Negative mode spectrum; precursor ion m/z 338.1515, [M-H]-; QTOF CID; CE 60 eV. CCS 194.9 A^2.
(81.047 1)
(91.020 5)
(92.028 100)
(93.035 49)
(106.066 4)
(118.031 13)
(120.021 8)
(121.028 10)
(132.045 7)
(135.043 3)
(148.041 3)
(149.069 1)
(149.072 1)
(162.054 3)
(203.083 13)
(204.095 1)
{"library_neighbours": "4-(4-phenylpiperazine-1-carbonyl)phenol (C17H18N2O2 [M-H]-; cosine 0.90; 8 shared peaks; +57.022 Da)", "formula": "C19H21N3O3", "fragments": "203.083 C11H11N2O2-, 135.043 C8H7O2-, 132.045 C8H6NO-, 121.028 C7H5O2-, 118.031 C7H4NO-, 106.066 C7H8N-, 93.035 C6H5O-, 91.020 C6H3O-", "smiles": "CCc1ccnc(C(=O)N2CCN(C(=O)c3ccc(O)cc3)CC2)c1"}
